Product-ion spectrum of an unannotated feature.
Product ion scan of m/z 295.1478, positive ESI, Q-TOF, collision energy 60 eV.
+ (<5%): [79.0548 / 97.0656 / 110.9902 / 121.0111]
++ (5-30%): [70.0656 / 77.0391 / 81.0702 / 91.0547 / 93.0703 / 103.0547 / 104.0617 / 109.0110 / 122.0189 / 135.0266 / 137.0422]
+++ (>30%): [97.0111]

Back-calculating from [M+H]+, 295.1478 - 1.0073 yields a neutral mass of 294.1405 Da.
Candidates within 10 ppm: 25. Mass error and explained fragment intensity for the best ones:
C15H22N2O2S +1.1 ppm, 94%
C10H23ClN6S +4.0 ppm, 53%
C8H19FN8OS +6.3 ppm, 84%
C13H21F3N2S +9.4 ppm, 77%
Best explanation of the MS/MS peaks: C15H22N2O2S (+1.1 ppm, RDBE 6).
Proposed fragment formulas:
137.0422 C8H9S+, loss of C7H14N2O2
135.0266 C8H7S+, loss of C7H16N2O2
122.0189 C7H6S+, loss of C8H17N2O2
109.0110 C6H5S+, loss of C9H18N2O2
97.0111 C5H5S+, loss of C10H18N2O2
81.0702 C6H9+, loss of C9H14N2O2S
79.0548 C6H7+, loss of C9H16N2O2S
70.0656 C4H8N+, loss of C11H15NO2S; pyrrolinium (proline/pyrrolidine immonium)
Fragmentation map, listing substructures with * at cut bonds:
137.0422 *CCCC(*)c1cccs1
135.0266 *CCCC(*)c1cccs1
122.0189 *CCC(*)c1cccs1
109.0110 *CC(*)c1cccs1
Structure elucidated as O=C(NCCC1CCCO1)N1CCCC1c1cccs1; its formula is C15H22N2O2S.
